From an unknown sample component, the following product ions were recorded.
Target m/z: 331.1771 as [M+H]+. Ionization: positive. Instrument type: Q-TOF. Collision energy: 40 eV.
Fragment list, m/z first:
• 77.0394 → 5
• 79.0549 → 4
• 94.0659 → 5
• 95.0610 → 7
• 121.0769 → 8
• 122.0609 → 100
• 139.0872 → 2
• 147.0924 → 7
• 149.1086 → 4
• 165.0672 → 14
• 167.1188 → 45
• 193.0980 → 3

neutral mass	330.1692
precursor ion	C17H23N4O3+
fragments	167.1188 C9H15N2O+, 165.0672 C8H9N2O2+, 147.0924 C9H11N2+, 122.0609 C7H8NO+, 121.0769 C7H9N2+
formula	C17H22N4O3
rdbe	9
groups	amide; methoxy; pyridine; pyrazole
smiles	N(Cc1cccc(OC)n1)C(=O)C1CCCOC1c1ccnn1C
name	(2R,3R)-N-[(6-methoxypyridin-2-yl)methyl]-2-(1-methyl-1H-pyrazol-5-yl)oxane-3-carboxamide
